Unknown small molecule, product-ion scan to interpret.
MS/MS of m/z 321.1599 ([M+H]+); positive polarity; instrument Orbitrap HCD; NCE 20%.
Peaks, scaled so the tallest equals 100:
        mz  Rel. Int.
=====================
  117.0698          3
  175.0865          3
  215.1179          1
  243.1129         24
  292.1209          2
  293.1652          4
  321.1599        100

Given [M+H]+, one obtains M = 321.1599 - 1.0073 = 320.1526 Da.
A 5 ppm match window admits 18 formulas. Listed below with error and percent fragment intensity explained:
C11H22FN6O2P +0.1 ppm, 93%
C20H20N2O2 +0.5 ppm, 100%
C10H18F2N8O2 +1.7 ppm, 93%
C17H21FN2O3 -3.1 ppm, 85%
C20H20N2O2 was retained as the molecular formula: +0.5 ppm, RDBE 12, best fragment agreement.
Main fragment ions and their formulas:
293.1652 C19H21N2O+, loss of carbon monoxide (CO)
243.1129 C14H15N2O2+, loss of benzene (C6H6)
Interpreted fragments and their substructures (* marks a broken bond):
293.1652 *CCCN(*)c1ccc(NC(=O)C2(c3ccccc3)CC2)cc1
243.1129 *C1(C(=O)Nc2ccc(N3CCCC3=O)cc2)CC1
Assigned: N-[4-(2-oxopyrrolidin-1-yl)phenyl]-1-phenylcyclopropanecarboxamide / C20H20N2O2 / O=C1CCCN1c1ccc(NC(=O)C2(c3ccccc3)CC2)cc1
